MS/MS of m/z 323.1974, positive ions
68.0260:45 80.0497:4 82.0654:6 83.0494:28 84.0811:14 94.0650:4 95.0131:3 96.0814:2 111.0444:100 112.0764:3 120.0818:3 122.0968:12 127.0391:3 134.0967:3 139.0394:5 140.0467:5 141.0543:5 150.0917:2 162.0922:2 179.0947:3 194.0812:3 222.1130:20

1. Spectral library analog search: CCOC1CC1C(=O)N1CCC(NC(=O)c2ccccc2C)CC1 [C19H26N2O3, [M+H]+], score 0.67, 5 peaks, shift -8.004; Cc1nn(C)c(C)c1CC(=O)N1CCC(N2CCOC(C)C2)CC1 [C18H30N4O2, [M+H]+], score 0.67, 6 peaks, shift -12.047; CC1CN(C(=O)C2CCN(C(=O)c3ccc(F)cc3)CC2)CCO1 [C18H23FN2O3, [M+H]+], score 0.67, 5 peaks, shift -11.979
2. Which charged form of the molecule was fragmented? [M+H]+
3. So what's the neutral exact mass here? 322.1893
4. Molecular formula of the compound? C17H26N2O4
5. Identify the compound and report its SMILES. COc1coc(CN2CCCCC2C(=O)NC(C)(C)C)cc1=O
6. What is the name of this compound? N-tert-butyl-1-[(5-methoxy-4-oxo-4H-pyran-2-yl)methyl]piperidine-2-carboxamide
7. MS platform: Bruker timsTOF Pro 2
8. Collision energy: 60 eV
9. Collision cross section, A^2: 181.3
